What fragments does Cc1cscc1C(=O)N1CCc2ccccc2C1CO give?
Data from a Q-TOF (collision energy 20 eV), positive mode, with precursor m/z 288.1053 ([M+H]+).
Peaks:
strong (>30%): 146.0968 [C10H12N+] 125.0060 [C6H5OS+]
medium (5-30%): 288.1057 [C16H18NO2S+] 270.0950 [C16H16NOS+]
weak (<5%): 129.0703 [C10H9+]
Collision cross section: 162.2
